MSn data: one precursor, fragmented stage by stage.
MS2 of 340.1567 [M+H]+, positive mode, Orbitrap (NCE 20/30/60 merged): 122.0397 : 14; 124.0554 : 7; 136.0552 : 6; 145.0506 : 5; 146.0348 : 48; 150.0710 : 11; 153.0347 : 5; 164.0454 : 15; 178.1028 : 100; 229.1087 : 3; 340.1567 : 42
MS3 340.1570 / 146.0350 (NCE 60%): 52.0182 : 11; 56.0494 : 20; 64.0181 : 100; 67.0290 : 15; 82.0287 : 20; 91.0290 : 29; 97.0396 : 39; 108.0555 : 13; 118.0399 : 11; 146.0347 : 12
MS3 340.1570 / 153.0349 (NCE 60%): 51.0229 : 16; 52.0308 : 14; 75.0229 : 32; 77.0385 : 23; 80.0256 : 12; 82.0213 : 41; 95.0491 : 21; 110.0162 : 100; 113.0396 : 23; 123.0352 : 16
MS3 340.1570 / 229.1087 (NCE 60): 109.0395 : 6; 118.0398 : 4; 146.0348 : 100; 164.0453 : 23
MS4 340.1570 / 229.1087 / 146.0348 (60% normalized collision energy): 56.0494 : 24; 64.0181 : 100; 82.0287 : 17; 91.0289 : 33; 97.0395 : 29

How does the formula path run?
C18H19FN5O+, minus C11H15FN2 gives C7H4N3O+
C18H19FN5O+, minus C6H6FN gives C12H13N4O+, minus C5H9N gives C7H4N3O+
{"formula": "C18H18FN5O", "smiles": "O=C(NC1CCCN(c2ccccc2F)C1)c1cnn2cccnc12"}
